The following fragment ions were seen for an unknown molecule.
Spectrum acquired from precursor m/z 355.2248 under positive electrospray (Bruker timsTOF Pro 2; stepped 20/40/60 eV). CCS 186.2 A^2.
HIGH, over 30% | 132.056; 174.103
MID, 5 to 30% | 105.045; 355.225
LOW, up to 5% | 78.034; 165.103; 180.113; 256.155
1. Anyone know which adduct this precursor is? [M+H]+
2. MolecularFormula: C19H26N6O
3. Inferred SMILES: c1cnc(C2OCCCC2NCc2cnc3c(cnn3C(C)C)c2)n1C
